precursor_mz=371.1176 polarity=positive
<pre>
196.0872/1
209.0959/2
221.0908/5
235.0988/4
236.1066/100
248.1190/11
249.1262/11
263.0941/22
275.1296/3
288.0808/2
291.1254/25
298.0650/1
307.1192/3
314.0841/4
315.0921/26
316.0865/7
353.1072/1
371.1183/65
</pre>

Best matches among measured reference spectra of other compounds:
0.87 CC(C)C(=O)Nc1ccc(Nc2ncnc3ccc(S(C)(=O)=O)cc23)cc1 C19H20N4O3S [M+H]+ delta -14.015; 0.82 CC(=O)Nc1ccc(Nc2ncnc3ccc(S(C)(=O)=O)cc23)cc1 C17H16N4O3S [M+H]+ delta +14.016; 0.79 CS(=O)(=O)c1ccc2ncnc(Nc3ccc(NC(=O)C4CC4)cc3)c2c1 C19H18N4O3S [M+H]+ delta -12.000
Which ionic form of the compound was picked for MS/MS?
[M+H]+
Identify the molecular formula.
C18H18N4O3S
Assign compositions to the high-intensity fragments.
315.0921 C15H15N4O2S+; 291.1254 C17H15N4O+; 263.0941 C15H11N4O+
Proposed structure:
CCC(=O)Nc1ccc(Nc2ncnc3ccc(S(C)(=O)=O)cc23)cc1
Instrument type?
Bruker timsTOF Pro 2
Energy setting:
40 eV
Collision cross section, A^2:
200.6
